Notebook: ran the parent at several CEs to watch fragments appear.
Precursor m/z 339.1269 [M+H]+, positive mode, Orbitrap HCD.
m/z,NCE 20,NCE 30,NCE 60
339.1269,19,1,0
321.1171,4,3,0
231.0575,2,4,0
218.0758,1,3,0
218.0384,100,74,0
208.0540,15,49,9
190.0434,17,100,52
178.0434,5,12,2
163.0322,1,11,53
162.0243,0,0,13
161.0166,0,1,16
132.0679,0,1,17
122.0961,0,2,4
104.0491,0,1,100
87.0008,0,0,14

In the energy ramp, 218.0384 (C10H8N3OS+) starts as the base peak and 104.0491 (C7H6N+) ends as it.
- Interpreted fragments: 218.0384 C10H8N3OS+, 190.0434 C9H8N3S+, 178.0434 C8H8N3S+, 161.0166 C8H5N2S+, 104.0491 C7H6N+
- Which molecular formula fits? C18H18N4OS
- Canonical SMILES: c1c(CC)cccc1NC(=O)CSc1ncnn1-c1ccccc1
